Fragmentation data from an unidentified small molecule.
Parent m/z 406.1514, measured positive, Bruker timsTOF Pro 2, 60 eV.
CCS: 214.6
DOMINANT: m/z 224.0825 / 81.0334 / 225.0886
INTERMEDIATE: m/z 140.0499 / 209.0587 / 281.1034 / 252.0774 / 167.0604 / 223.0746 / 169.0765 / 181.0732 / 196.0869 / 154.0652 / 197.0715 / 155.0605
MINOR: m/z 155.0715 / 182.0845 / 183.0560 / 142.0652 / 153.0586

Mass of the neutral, [M+H]+ basis: 406.1514 - 1.0073 = 405.1441 Da
Only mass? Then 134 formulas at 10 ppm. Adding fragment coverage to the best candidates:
C21H19N5O4 +1.0 ppm, 100%
C19H21F2N5OS +1.6 ppm, 100%
C18H20FN5O5 -1.8 ppm, 100%
Parsimony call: C21H19N5O4 (+1.0 ppm, RDBE 15) beats C18H20FN5O5, which covers the fragments equally but needs more heteroatom kinds.
Consistent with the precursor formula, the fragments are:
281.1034 C15H13N4O2+, loss of C6H7NO2
252.0774 C14H10N3O2+, loss of C7H10N2O2
224.0825 C13H10N3O+, loss of C8H10N2O3
196.0869 C12H10N3+, loss of C9H10N2O4
81.0334 C5H5O+, loss of C16H15N5O3
The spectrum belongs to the C21H19N5O4 compound Cn1c(=O)[nH]c2ncc(-c3cccc(C(=O)NCC(=O)NCc4ccco4)c3)cc21.
